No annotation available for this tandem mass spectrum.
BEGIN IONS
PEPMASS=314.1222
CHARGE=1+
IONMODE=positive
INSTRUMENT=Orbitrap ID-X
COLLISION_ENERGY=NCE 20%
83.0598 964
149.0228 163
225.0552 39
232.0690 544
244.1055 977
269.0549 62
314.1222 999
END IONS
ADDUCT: [M+H]+
FORMULA: C13H14F3N5O
SMILES: Cc1nc(C(=O)NCCn2ccnc2C)cc(C(F)(F)F)n1
